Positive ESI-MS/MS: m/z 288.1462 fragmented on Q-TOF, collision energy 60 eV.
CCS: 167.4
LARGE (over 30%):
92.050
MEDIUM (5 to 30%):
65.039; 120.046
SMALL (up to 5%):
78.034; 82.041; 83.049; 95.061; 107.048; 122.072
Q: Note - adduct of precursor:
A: [M+H]+
Q: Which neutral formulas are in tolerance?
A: C9H20F3N5S (-0.8 ppm), C14H17N5O2 (+2.4 ppm), C13H22ClN3O2 (-3.9 ppm), C11H21ClF3N3 (+4.6 ppm), C10H23ClFN3O3 (-7.9 ppm); 18 CHNOPSFCl formulas within 10 ppm
Q: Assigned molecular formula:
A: C14H17N5O2
Q: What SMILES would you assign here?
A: Cc1ncccc1C(=O)NCC1CCOC1c1ncn[nH]1
